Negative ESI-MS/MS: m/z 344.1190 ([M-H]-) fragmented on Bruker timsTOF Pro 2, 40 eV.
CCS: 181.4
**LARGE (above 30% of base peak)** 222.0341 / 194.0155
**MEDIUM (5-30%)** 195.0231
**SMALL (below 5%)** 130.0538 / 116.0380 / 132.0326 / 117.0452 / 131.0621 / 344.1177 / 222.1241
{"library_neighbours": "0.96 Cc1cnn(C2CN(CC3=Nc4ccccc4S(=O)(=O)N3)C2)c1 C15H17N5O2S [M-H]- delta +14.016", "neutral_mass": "345.1259", "formula": "C16H19N5O2S", "groups": "tertiary amine, sulfonamide, benzene ring, pyrazole", "smiles": "c1ccc2c(c1)S(=O)(=O)NC(CN1CC(n3nc(C)cc3C)C1)=N2"}
